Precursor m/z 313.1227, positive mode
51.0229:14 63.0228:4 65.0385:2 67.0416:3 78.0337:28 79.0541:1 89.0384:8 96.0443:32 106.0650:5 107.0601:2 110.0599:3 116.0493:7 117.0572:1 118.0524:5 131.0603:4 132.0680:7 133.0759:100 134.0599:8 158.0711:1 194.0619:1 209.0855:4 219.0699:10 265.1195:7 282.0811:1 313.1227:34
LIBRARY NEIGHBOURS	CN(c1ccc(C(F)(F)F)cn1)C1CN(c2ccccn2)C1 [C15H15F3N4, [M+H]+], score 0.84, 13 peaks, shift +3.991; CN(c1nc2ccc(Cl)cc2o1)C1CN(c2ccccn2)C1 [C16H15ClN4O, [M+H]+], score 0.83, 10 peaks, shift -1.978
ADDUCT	[M+H]+
CANDIDATE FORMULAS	C14H18ClFN4O (+0.3 ppm), C15H16N6S (-0.9 ppm), C11H18F6O3 (-1.9 ppm); 26 CHNOPSFCl formulas within 5 ppm
FORMULA	C15H16N6S
FRAGMENTS	265.1195 C14H13N6+, 219.0699 C10H11N4S+, 133.0759 C8H9N2+, 132.0680 C8H8N2+, 118.0524 C7H6N2+, 116.0493 C8H6N+, 78.0337 C5H4N+, 51.0229 C4H3+
SMILES	CSc1ncc(C#N)c(N(C)C2CN(c3ccccn3)C2)n1
INSTRUMENT	Orbitrap ID-X, MSn scans merged into one pseudo-MS2
COLLISION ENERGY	stepped or merged NCE 20/30/40/60
